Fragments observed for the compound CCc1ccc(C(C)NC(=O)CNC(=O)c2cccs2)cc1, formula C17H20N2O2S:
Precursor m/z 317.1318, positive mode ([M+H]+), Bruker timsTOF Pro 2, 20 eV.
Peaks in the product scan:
105.070, 0.06 "C8H9+";
110.990, 0.03 "C5H3OS+";
133.102, 1.00 "C10H13+";
140.017, 0.05 "C6H6NOS+";
168.012, 0.21 "C7H6NO2S+";
185.038, 0.02
Ion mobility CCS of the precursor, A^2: 184.0
